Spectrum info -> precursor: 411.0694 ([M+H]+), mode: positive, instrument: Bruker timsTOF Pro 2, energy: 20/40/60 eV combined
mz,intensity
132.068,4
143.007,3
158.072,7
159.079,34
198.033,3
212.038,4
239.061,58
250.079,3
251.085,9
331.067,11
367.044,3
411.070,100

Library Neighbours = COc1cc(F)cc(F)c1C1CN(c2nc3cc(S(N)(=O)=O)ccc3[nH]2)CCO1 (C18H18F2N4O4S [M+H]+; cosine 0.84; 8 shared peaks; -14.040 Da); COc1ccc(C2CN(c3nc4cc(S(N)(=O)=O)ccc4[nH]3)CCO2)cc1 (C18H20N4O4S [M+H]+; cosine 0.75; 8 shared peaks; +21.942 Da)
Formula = C17H16ClFN4O3S
Fragments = 198.033 C7H8N3O2S+; 158.072 C9H8N3+
Groups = sulfonamide, benzene ring, morpholine, imidazole, aryl fluoride, aryl chloride
Smiles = C1COC(c2ccc(F)cc2Cl)CN1c1nc2cc(S(N)(=O)=O)ccc2[nH]1
